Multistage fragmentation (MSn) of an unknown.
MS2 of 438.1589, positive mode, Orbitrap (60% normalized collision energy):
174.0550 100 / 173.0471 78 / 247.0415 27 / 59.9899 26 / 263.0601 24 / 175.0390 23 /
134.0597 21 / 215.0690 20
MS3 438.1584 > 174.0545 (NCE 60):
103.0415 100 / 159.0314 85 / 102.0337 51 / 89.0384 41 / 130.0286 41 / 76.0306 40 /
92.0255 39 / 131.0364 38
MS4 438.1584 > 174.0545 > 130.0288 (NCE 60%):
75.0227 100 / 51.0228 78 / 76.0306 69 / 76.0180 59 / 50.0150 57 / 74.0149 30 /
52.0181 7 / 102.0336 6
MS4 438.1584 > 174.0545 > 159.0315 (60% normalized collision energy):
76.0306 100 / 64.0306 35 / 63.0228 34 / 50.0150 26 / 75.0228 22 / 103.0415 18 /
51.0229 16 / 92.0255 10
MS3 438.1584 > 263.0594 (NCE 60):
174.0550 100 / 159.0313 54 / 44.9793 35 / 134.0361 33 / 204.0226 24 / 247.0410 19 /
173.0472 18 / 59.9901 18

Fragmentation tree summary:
C22H24N5O3S+ -(C11H13NO)-> C11H11N4O2S+
Adduct: [M+H]+
Formula: C22H23N5O3S
Smiles: COc1cccc2cc(-c3nnc(SCC(=O)Nc4ccccc4C(C)C)n3N)oc12
